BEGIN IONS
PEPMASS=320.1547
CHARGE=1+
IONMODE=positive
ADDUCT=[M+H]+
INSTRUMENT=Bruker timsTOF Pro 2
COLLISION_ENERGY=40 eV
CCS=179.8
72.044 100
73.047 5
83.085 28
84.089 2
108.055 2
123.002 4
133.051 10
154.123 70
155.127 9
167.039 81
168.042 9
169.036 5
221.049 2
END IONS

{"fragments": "167.039 C6H7N4S+, 154.123 C9H16NO+, 72.044 C3H6NO+", "formula": "C15H21N5OS", "smiles": "Cn1ncc2c(SCCC(=O)NC3CCCCC3)ncnc21"}
